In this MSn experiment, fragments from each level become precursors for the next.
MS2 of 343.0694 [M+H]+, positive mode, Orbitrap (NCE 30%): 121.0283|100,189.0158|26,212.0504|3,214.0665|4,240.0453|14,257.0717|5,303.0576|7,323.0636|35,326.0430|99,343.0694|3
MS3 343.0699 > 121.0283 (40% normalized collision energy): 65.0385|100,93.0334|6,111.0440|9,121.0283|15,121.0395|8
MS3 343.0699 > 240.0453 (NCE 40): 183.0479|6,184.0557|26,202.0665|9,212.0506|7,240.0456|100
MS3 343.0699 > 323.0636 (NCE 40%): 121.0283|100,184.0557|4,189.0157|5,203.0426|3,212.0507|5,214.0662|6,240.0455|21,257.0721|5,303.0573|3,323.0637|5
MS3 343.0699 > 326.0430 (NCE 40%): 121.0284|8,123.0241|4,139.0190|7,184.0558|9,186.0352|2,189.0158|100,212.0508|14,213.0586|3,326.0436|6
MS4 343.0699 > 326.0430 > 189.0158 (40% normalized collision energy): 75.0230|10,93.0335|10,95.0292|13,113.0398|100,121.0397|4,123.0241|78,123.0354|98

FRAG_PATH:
C15H11F4N2O3+ -(C8H6F4N2O)-> C7H5O2+
C15H11F4N2O3+ -(CH4F3NO)-> C14H7FNO2+
C15H11F4N2O3+ -(FH)-> C15H10F3N2O3+
C15H11F4N2O3+ -(H3N)-> C15H8F4NO3+ -(C7H4FNO)-> C8H4F3O2+
{"formula": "C15H10F4N2O3", "smiles": "c1(OC(F)(F)F)ccccc1C(=O)Nc1ccc(F)c(C(N)=O)c1"}
